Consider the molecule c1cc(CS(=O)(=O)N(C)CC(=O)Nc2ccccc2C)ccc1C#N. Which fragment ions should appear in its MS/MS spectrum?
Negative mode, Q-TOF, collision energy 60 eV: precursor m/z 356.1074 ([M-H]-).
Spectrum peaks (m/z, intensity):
177.103:4[C10H13N2O-] 116.051:100[C8H6N-] 106.067:18[C7H8N-]
